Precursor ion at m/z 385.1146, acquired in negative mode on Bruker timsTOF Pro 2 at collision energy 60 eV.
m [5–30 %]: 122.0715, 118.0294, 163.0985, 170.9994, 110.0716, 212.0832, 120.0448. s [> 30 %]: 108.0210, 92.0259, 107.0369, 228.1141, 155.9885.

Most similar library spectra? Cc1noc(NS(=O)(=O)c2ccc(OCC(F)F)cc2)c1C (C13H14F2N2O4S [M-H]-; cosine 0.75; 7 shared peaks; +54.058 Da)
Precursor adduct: [M-H]-
Formula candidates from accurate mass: C16H20F2N4O3S (-1.4 ppm), C11H23F4N2O6P (-2.9 ppm), C12H24Cl2N6O4 (-4.5 ppm), C9H22F4N6O2S2 (+9.6 ppm), C10H20ClF5N6O2 (-9.8 ppm); 141 CHNOPSFCl formulas within 10 ppm
Elemental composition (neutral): C16H20F2N4O3S
Proposed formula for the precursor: C16H19F2N4O3S-
Major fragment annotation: 163.0985 C8H11N4-; 122.0715 C6H8N3-; 110.0716 C5H8N3-; 92.0259 C4H2N3-
Annotation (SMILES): CCc1nc2n(n1)CC(NS(=O)(=O)c1ccc(OCC(F)F)cc1)CC2
Compound: 4-(2,2-difluoroethoxy)-N-{2-ethyl-5H,6H,7H,8H-[1,2,4]triazolo[1,5-a]pyridin-6-yl}benzene-1-sulfonamide
